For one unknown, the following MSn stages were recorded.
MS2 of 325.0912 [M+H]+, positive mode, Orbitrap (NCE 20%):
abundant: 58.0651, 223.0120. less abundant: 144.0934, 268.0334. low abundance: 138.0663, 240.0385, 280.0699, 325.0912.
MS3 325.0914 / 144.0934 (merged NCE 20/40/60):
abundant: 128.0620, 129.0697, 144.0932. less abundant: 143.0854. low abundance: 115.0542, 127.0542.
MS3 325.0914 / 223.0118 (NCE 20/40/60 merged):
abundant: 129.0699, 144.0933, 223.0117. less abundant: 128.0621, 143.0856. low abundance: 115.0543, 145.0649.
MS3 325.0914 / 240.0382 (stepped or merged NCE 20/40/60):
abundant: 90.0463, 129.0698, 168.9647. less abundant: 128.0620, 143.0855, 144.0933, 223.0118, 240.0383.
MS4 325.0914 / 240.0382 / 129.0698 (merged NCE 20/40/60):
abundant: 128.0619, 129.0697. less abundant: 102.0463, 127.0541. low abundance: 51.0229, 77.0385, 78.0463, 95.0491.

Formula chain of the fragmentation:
C15H22BrN2O+, minus C4H10BrN2O gives C11H12+
C15H22BrN2O+, minus C4H10N2O gives C11H12Br+
C15H22BrN2O+, minus C4H7NO gives C11H15BrN+, minus CH6BrN gives C10H9+
Suggest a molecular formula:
C15H21BrN2O
Resolved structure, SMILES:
CC(C)(N)C(=O)NCC1(Cc2cccc(Br)c2)CC1
